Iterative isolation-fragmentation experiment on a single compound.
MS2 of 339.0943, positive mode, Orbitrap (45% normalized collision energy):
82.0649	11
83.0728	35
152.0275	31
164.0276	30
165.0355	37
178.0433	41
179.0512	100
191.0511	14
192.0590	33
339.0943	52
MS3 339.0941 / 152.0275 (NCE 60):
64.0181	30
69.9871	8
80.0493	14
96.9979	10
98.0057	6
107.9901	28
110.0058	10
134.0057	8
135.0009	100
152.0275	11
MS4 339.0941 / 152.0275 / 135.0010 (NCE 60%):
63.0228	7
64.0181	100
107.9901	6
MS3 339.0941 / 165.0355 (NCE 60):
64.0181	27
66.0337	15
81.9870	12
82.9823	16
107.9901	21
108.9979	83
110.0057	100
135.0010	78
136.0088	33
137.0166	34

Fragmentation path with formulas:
C14H19N4O2S2+, minus C8H13NO2S gives C6H6N3S+, minus H3N gives C6H3N2S+
C14H19N4O2S2+, minus C7H12NO2S gives C7H7N3S+
Q: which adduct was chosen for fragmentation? [M+H]+. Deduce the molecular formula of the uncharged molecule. C14H18N4O2S2. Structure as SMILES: c1nc(N2CCCN(S(=O)(=O)C3CC3)CC2)c2ccsc2n1.
